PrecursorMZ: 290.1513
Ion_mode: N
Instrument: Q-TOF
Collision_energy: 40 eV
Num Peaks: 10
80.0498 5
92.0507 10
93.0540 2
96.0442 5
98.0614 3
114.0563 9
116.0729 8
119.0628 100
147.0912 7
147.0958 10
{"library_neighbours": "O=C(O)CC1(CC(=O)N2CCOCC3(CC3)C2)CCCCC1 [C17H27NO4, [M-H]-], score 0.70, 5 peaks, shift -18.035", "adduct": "[M-H]-", "neutral_mass": "291.1583", "candidate_formulas": "C15H21N3O3 (+1.0 ppm), C13H26NO4P (-4.7 ppm), C14H26ClNO3 (-5.3 ppm), C15H21F4N (-8.4 ppm); 14 CHNOPSFCl formulas within 10 ppm", "formula": "C15H21N3O3", "fragments": "119.0628 C7H7N2-; 114.0563 C5H8NO2-; 92.0507 C6H6N-", "smiles": "O=C(Nc1ccc(C2CCC2)cn1)N1CC(O)CC1CO", "name": "(2S,4S)-N-(5-cyclobutylpyridin-2-yl)-4-hydroxy-2-(hydroxymethyl)pyrrolidine-1-carboxamide"}
